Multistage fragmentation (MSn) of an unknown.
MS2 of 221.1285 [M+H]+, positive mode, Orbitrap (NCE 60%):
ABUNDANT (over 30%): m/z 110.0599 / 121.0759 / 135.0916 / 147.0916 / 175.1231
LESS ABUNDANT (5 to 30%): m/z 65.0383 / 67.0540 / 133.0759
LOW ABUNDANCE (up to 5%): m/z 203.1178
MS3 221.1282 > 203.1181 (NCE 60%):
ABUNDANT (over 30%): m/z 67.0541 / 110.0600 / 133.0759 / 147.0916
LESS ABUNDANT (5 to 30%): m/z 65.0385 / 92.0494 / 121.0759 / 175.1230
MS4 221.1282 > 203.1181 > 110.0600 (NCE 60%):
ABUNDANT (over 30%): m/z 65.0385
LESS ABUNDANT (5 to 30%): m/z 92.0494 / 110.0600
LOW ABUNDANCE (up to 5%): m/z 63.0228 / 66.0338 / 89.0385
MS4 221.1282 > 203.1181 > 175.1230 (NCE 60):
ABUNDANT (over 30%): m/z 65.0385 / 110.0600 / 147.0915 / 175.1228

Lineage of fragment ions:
C12H17N2O2+ -(H2O)-> C12H15N2O+ -(C6H7N)-> C6H8NO+
C12H17N2O2+ -(H2O)-> C12H15N2O+ -(CO)-> C11H15N2+
Which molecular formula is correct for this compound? C12H16N2O2. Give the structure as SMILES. Cc1ccc(N2CCCC(C(=O)O)C2)nc1. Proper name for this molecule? 1-(5-METHYLPYRIDIN-2-YL)PIPERIDINE-3-CARBOXYLIC ACID.
